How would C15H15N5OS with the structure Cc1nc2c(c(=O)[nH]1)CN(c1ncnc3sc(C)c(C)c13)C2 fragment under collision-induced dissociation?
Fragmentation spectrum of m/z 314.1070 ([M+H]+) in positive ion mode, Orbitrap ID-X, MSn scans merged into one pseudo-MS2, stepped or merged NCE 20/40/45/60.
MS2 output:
[66.034,76] [107.060,229](C6H7N2+) [152.082,283](C7H10N3O+)
[163.033,127](C8H7N2S+) [228.059,482] [245.086,234]
[297.081,184](C15H13N4OS+) [314.107,999](C15H16N5OS+)
